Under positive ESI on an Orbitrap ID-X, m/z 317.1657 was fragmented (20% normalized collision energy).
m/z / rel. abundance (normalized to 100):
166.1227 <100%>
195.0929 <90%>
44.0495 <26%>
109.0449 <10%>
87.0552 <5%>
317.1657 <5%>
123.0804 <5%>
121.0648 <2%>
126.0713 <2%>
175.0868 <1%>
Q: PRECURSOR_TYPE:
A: [M+H]+
Q: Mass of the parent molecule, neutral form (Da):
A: 316.1587
Q: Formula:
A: C18H21FN2O2
Q: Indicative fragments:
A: 109.0449 = fluorobenzyl
Q: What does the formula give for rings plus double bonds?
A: 9
Q: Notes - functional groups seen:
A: urea; benzene ring; aryl fluoride
Q: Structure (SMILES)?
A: Cc1cc(C)cc(OCCNC(=O)NCc2ccc(F)cc2)c1
